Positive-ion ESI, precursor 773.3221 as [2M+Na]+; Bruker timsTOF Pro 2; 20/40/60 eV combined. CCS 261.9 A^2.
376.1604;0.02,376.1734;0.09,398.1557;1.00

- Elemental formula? C18H24F3NO4
